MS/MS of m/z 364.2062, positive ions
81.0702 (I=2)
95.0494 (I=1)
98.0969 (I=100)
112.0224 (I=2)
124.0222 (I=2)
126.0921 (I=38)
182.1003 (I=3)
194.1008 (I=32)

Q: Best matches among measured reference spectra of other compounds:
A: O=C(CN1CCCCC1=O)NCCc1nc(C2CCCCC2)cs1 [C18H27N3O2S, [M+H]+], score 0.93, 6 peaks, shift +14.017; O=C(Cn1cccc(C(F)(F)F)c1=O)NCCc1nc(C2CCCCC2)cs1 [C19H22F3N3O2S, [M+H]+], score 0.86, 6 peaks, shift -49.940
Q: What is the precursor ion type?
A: [M+H]+
Q: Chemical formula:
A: C19H29N3O2S
Q: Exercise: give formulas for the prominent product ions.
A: 194.1008 C11H16NS+; 126.0921 C7H12NO+; 98.0969 C6H12N+
Q: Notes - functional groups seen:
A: amide, lactam, thiazole
Q: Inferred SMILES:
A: O=C(CN1CCCCCC1=O)NCCc1nc(C2CCCCC2)cs1
Q: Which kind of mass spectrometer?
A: Bruker timsTOF Pro 2
Q: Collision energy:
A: 60 eV
Q: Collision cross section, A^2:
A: 186.2
